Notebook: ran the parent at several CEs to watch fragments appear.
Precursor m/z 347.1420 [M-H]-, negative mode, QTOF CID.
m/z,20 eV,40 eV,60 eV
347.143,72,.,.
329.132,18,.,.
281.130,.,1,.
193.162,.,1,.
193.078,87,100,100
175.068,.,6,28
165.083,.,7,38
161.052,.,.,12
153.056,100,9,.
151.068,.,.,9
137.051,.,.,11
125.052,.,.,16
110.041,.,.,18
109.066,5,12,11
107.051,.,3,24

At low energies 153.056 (C8H9O3-) dominates the spectrum; 193.078 (C10H10FN2O-) does so at high energies.
FRAGMENTS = 329.132 C18H18FN2O3-; 193.078 C10H10FN2O-; 175.068 C10H8FN2-; 165.083 C9H10FN2-; 161.052 C9H6FN2-; 153.056 C8H9O3-; 137.051 C7H6FN2-; 125.052 C6H6FN2-
FORMULA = C18H21FN2O4
SMILES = C1CCC(CC(=O)Nc2cc(N3CCCC3=O)ccc2F)(C(=O)O)C1
